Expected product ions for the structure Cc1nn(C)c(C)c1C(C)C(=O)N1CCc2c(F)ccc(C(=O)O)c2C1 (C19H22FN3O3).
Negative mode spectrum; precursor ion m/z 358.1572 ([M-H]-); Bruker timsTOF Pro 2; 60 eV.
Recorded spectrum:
95.030:24[C6H4F-] 101.040:15[C8H5-] 121.045:22[C8H6F-] 133.042:40 146.041:14[C9H5FN-] 148.062:100[C8H8N2O-] 162.036:26[C9H5FNO-] 163.088:29[C9H11N2O-]
Collision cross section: 177.6
